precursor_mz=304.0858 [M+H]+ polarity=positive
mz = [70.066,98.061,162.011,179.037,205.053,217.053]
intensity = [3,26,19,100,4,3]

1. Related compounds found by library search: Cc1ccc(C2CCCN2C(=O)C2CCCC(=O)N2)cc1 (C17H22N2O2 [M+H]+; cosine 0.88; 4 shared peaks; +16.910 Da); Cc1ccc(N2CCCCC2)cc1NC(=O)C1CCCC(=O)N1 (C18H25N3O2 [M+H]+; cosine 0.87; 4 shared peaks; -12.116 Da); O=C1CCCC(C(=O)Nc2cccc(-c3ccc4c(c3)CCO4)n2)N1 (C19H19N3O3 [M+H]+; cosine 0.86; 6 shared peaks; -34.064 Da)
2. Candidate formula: C15H14ClN3O2
3. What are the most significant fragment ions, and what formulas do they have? 205.053 C11H10ClN2+; 179.037 C9H8ClN2+; 162.011 C9H5ClN+; 98.061 C5H8NO+
4. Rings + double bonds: 10
5. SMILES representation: c1cc(Cl)cc2nc(NC(=O)C3CCCC(=O)N3)ccc12
6. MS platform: Bruker timsTOF Pro 2
7. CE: 40 eV
8. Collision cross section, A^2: 172.3
